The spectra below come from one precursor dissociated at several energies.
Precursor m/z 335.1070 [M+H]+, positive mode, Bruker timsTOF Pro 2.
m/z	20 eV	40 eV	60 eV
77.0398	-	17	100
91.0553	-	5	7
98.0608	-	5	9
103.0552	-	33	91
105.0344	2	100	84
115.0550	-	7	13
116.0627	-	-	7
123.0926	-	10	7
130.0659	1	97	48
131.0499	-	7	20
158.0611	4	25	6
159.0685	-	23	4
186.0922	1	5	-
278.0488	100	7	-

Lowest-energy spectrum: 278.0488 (C13H12NO4S+) on top. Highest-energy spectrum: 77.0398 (C6H5+) on top.
Major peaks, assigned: 278.0488 C13H12NO4S+, 159.0685 C10H9NO+, 158.0611 C10H8NO+, 130.0659 C9H8N+, 77.0398 C6H5+. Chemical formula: C16H18N2O4S. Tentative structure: CC(C(=O)NC1CC1)S(=O)(=O)Cc1cc(-c2ccccc2)on1.
